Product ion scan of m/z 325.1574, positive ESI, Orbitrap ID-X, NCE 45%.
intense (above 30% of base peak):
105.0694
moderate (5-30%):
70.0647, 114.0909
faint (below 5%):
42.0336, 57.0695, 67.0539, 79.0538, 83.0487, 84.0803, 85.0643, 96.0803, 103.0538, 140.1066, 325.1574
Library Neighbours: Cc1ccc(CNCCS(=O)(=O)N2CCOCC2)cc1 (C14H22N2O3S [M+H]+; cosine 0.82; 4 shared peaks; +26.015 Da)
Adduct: [M+H]+
Formula: C16H24N2O3S
Fragments: 114.0909 C6H12NO+, 105.0694 C8H9+, 96.0803 C6H10N+, 70.0647 C4H8N+
Rdbe: 6
Smiles: C1(N2CC(NS(=O)(=O)CCc3ccccc3)C2)CCOCC1
